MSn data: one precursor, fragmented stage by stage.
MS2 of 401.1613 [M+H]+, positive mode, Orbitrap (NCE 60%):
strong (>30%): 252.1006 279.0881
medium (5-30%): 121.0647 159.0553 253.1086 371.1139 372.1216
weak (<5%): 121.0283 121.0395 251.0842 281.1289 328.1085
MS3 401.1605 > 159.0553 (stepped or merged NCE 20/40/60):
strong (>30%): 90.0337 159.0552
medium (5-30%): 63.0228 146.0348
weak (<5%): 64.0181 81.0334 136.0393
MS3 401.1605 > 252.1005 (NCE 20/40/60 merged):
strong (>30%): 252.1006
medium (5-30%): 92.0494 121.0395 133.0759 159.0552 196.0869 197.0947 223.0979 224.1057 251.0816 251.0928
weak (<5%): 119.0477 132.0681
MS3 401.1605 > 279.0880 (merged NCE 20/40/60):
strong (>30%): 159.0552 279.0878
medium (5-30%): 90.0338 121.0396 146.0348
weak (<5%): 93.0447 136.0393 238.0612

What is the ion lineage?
C23H21N4O3+ -(C9H9O2)-> C14H12N4O+
C23H21N4O3+ -(C8H10O)-> C15H11N4O2+
FORMULA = C23H20N4O3
SMILES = CCOc1ccccc1C(=O)Nc1ccc(-n2c(C)nc3ncccc3c2=O)cc1
